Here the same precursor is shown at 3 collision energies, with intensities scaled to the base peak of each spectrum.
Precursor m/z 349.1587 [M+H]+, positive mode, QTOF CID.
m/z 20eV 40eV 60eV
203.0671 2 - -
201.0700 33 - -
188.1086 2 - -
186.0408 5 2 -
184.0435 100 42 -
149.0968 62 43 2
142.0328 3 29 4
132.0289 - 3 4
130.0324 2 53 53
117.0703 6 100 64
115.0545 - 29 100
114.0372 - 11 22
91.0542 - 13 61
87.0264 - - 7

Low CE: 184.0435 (C8H10NO2S+) most intense. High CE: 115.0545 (C9H7+) most intense.
FRAGMENTS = 184.0435 C8H10NO2S+; 149.0968 C10H13O+; 142.0328 C6H8NOS+; 130.0324 C5H8NOS+; 117.0703 C9H9+; 115.0545 C9H7+; 114.0372 C5H8NS+
FORMULA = C18H24N2O3S
SMILES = COCC(C)(NC(=O)CCn1c(C)c(C)sc1=O)c1ccccc1
